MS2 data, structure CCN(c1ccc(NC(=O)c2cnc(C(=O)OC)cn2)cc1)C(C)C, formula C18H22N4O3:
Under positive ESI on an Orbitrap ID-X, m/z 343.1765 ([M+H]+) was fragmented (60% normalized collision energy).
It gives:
{225.0772, 1.00} [C12H9N4O+]  {121.0759, 0.79}  {136.0993, 0.63} [C8H12N2+]  {107.0602, 0.53}  {147.0551, 0.48}  {135.0915, 0.32} [C8H11N2+]  {285.0985, 0.32} [C14H13N4O3+]  {198.0660, 0.29} [C11H8N3O+]  {134.0473, 0.21}  {109.0519, 0.18}  {131.0603, 0.17} [C8H7N2+]  {197.0579, 0.12} [C11H7N3O+]  {283.1188, 0.11} [C15H15N4O2+]  {139.0501, 0.10} [C6H7N2O2+]  {161.0708, 0.09} [C9H9N2O+]  {147.0915, 0.09} [C9H11N2+]
